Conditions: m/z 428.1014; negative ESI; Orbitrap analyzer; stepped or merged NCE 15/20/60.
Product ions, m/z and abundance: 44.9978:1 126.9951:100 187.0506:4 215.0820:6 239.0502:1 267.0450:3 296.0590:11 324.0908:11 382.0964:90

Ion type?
[M+HCOO]-
Neutral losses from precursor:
CH2O2 (formic acid from the adduct) to 382.0964
Molecular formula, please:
C20H18ClN3O3
Structure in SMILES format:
CCOc1ccc(-c2cccc(NC(=O)COc3ccc(Cl)cc3)c2)nn1
